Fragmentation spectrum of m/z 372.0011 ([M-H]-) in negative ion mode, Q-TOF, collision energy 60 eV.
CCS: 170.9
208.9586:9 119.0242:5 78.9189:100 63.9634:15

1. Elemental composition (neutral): C13H16BrN3O3S
2. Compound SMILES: c1nc(NS(=O)(=O)CC(OC)C2CC2)c(Br)c2cc[nH]c12
